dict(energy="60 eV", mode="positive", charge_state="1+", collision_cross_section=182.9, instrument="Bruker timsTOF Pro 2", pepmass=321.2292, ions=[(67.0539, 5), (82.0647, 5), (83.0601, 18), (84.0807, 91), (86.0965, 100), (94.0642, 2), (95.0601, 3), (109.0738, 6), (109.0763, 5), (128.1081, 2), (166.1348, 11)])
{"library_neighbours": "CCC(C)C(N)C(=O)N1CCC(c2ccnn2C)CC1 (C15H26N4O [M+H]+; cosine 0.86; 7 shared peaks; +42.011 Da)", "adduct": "[M+H]+", "candidate_formulas": "C17H28N4O2 (+2.2 ppm), C15H33N2O3P (-3.0 ppm), C12H29ClN8 (+4.8 ppm); 12 CHNOPSFCl formulas within 10 ppm", "formula": "C17H28N4O2", "diagnostic_ions": "86.0965 = leucine/isoleucine immonium; 84.0807 = tetrahydropyridinium (piperidine type)", "name": "N-[(2S)-4-methyl-1-[4-(3-methyl-1H-pyrazol-4-yl)piperidin-1-yl]-1-oxopentan-2-yl]acetamide", "smiles": "CC(=O)NC(CC(C)C)C(=O)N1CCC(c2c[nH]nc2C)CC1"}
